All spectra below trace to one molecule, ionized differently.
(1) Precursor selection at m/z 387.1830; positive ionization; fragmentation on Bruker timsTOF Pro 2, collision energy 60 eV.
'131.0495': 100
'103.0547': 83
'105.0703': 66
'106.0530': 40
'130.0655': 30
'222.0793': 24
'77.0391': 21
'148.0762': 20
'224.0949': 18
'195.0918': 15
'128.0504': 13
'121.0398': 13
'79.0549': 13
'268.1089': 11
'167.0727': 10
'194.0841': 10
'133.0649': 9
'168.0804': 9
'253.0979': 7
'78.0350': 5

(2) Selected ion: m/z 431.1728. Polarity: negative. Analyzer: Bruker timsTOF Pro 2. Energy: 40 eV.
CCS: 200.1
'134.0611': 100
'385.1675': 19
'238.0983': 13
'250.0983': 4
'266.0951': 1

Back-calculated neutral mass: 386.1757 from 387.1830 as [M+H]+, 386.1746 from 431.1728 as [M+HCOO]-.
From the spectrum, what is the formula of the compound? C23H22N4O2. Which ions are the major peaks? from the [M+H]+ precursor, 131.0495 C9H7O+; 130.0655 C9H8N+; 106.0530 C6H6N2+; 105.0703 C8H9+; 103.0547 C8H7+. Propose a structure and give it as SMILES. NC(=O)c1cccc(CCNc2ccc(C(=O)N3CCc4ccccc43)cn2)c1.
